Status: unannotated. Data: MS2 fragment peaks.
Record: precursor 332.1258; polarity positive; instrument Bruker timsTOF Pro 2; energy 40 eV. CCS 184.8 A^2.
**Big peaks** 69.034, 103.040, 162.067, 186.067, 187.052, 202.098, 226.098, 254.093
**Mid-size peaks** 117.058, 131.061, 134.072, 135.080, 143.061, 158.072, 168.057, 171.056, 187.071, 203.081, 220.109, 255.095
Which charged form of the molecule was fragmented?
[M+H]+
Based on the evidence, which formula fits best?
C16H17N3O5
Structural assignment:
COC(C)(C(=O)O)C(=O)Nc1cccc(-c2noc(C3CC3)n2)c1
